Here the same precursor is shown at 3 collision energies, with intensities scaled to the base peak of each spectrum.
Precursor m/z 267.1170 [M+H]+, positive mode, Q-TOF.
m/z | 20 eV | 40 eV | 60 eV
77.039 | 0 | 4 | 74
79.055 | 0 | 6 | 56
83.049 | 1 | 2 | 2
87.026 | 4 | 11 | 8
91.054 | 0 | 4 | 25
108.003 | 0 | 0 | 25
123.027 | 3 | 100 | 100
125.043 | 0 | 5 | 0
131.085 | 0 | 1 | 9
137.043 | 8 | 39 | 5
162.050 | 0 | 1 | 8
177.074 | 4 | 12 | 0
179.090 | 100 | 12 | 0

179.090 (C11H15S+) dominates at low energy and 123.027 (C7H7S+) at high energy.
Question: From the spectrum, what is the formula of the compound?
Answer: C13H18N2O2S
Question: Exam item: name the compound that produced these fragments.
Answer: {3-methyl-2-[(4-methylphenyl)sulfanyl]butanoyl}urea
Question: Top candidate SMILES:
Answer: O=C(NC(N)=O)C(Sc1ccc(C)cc1)C(C)C
